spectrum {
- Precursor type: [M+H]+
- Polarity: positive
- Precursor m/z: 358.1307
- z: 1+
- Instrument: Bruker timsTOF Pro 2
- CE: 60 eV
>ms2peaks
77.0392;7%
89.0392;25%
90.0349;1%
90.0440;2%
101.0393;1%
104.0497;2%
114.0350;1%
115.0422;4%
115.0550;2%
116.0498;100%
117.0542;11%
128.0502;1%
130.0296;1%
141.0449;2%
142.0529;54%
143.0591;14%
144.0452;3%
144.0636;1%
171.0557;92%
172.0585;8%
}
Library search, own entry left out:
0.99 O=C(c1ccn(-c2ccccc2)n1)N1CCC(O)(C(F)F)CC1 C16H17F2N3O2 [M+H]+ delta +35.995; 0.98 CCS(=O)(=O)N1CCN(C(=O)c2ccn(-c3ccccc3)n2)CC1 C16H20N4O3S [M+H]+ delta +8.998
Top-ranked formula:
C20H15N5O2
Peak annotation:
171.0557 C10H7N2O+; 142.0529 C9H6N2+; 77.0392 C6H5+
Which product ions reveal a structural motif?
77.0392 = phenyl
Structure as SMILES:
O=C(Nc1ccc(Oc2ncccn2)cc1)c1ccn(-c2ccccc2)n1
